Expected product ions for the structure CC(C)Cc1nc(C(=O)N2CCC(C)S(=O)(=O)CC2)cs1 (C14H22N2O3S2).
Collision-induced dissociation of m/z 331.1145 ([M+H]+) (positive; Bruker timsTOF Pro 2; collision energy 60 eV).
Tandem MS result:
masses = { 79.0544,82.0653,83.9906,84.9745,98.0062,99.0265,106.0654,108.0814,112.0218,125.0299,126.0015,135.0143,140.0539,150.0380,168.0482,186.0589 };
heights = { 5,8,6,14,7,29,3,3,3,4,4,3,26,12,100,4 };
Collision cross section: 172.1
